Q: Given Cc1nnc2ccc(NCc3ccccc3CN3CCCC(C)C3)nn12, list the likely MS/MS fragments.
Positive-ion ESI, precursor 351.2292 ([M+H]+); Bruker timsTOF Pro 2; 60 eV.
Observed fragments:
MEDIUM (5-30%): m/z 77.039 79.054 91.055 103.054 117.058 118.065 135.067
TALL (above 30% of base peak): m/z 105.070
CCS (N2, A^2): 190.1
